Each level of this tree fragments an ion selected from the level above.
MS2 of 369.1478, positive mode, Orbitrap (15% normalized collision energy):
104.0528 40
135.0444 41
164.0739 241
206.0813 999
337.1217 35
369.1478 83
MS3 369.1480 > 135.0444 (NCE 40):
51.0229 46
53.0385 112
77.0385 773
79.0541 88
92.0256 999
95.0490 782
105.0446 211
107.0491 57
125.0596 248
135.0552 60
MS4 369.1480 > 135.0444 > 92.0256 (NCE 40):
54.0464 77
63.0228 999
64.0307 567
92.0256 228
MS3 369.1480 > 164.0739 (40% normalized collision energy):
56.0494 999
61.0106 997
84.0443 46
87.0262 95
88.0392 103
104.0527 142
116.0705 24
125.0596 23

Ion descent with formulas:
C17H25N2O5S+ -(C9H18N2O3S)-> C8H7O2+ -(C2H3O)-> C6H4O+
C17H25N2O5S+ -(C11H11NO3)-> C6H14NO2S+
Q: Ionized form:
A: [M+H]+
Q: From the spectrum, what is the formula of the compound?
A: C17H24N2O5S
Q: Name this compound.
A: methyl N-((3-methoxyphenyl)carbonyl)-beta-alanylmethioninate
Q: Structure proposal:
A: COC(=O)C(CCSC)NC(=O)CCNC(=O)c1cccc(OC)c1
